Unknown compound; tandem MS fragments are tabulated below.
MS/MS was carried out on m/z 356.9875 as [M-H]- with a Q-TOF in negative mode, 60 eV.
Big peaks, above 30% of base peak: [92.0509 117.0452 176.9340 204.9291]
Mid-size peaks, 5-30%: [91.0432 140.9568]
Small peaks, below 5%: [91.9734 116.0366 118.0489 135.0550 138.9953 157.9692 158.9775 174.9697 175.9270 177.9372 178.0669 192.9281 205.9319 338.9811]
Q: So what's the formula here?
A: C14H12Cl2N2O3S
Q: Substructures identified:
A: amide; aniline nitrogen; sulfonamide; benzene ring; aryl chloride
Q: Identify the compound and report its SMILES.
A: Cc1cc(Cl)c(Cl)cc1S(=O)(=O)Nc1ccccc1C(N)=O
